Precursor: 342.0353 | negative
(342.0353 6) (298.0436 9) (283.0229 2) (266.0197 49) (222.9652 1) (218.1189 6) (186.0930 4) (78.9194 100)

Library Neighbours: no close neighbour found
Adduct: [M-H]-
Formula: C14H18BrNO4
Fragments: 298.0436 C13H17BrNO2-; 266.0197 C12H13BrNO-; 218.1189 C13H16NO2-; 186.0930 C12H12NO-; 78.9194 Br-
Groups: carboxylic acid; amide; methoxy; benzene ring; aryl bromide
Smiles: COc1cc(Br)ccc1C(C)NC(=O)C(C)(C)C(=O)O
Instrument: Bruker timsTOF Pro 2
Collision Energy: 20 eV
Ccs: 175.8
